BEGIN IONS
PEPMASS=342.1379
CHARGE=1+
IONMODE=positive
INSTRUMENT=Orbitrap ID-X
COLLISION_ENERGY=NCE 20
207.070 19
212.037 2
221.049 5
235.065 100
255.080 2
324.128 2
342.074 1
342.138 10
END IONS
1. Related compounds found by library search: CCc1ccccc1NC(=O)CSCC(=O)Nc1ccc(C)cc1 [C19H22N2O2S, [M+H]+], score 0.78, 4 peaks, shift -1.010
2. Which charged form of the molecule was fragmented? [M+H]+
3. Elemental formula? C17H19N5OS
4. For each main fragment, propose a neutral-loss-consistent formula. 235.065 C10H11N4OS+, 221.049 C9H9N4OS+, 207.070 C9H11N4S+
5. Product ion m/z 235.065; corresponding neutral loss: C7H9N
6. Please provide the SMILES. Cc1ccc(NC(=O)C(C)Sc2nc3nc(C)cc(C)n3n2)cc1
7. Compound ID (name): 2-[(5,7-dimethyl[1,2,4]triazolo[1,5-a]pyrimidin-2-yl)sulfanyl]-N-(4-methylphenyl)propanamide
